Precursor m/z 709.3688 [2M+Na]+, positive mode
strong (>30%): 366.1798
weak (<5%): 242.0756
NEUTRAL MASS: 343.1896
FORMULA: C19H25N3O3
FRAGMENTS: 366.1798 C19H25N3NaO3+
INSTRUMENT: Bruker timsTOF Pro 2
COLLISION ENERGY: 60 eV
CCS: 257.6
